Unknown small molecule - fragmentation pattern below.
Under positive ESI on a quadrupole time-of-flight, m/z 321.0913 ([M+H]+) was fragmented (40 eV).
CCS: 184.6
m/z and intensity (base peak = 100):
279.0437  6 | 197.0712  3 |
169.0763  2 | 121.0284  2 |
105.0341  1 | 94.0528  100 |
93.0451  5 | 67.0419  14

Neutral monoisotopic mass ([M+H]+): 321.0913 - 1.0073 = 320.0840 Da
81 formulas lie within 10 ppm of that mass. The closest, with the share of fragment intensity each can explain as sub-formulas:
C16H12N6S -1.2 ppm, 100%
C15H16N2O4S +3.0 ppm, 100%
C18H13ClN4 +3.6 ppm, 100%
Fragment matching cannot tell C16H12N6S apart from C15H16N2O4S; the correct formula is C15H16N2O4S (+3.0 ppm, RDBE 9).
Major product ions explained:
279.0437 C12H11N2O4S+, loss of propene (C3H6)
94.0528 C5H6N2+, loss of C10H11O4S
93.0451 C5H5N2+, loss of C10H12O4S
Annotation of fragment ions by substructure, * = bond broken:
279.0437 *OC(=O)c1ccc(S(=O)(=O)Nc2cccnc2)cc1
94.0528 *Nc1cccnc1
93.0451 *Nc1cccnc1
Record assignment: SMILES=CCCOC(=O)c1ccc(S(=O)(=O)Nc2cccnc2)cc1; formula=C15H16N2O4S
